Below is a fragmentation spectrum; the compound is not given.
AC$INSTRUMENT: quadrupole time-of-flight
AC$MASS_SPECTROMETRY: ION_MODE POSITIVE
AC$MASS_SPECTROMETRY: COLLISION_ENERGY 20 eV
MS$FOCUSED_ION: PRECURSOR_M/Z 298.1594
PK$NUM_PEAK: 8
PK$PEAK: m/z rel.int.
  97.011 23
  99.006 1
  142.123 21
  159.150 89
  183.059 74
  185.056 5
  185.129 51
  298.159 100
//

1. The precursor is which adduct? [M+H]+
2. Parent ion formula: C14H24N3O2S+
3. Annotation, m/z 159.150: C8H19N2O+
4. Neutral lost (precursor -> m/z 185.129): C5H7NS
5. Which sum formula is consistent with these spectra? C14H23N3O2S
6. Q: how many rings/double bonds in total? 5
7. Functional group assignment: tertiary amine, urea, morpholine, thiophene
8. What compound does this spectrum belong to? 1-[2-(2,6-dimethylmorpholin-4-yl)ethyl]-3-[(thiophen-2-yl)methyl]urea
9. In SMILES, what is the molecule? CC1CN(CCNC(=O)NCc2cccs2)CC(C)O1
